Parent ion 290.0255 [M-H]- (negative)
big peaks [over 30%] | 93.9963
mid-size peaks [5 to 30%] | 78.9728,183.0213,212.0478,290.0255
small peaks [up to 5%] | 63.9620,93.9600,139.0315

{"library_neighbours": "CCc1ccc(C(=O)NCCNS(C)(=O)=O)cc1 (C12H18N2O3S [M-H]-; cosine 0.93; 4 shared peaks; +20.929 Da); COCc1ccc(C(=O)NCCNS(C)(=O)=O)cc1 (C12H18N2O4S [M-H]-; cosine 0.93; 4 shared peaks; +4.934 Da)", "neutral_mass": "291.0332", "candidate_formulas": "C6H15Cl2N5O2S (+1.5 ppm), C11H14ClNO4S (-1.5 ppm), C8H8F2N5O3P (-1.7 ppm), C12H6F5NO2 (+3.1 ppm), C10H6FN7OS (-3.7 ppm); 28 CHNOPSFCl formulas within 5 ppm", "formula": "C11H14ClNO4S", "smiles": "CS(=O)(=O)NCC(Cc1ccc(Cl)cc1)C(=O)O", "instrument": "Orbitrap ID-X", "collision_energy": "NCE 20/30/60 merged"}
